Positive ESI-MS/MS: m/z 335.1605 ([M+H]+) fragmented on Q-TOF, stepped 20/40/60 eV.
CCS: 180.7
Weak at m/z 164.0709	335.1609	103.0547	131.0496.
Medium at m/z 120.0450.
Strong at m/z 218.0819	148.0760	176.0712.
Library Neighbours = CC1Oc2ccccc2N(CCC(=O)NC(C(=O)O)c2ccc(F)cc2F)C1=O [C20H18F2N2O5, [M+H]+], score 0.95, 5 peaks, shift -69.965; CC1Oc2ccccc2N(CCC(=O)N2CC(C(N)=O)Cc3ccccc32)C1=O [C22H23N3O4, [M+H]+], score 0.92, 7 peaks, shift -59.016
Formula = C17H22N2O5
Fragments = 218.0819 C12H12NO3+, 176.0712 C10H10NO2+, 164.0709 C9H10NO2+, 148.0760 C9H10NO+, 120.0450 C7H6NO+
Groups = carboxylic acid, amide, lactam, benzene ring
Smiles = CC1Oc2ccccc2N(CCC(=O)NC(C(=O)O)C(C)C)C1=O
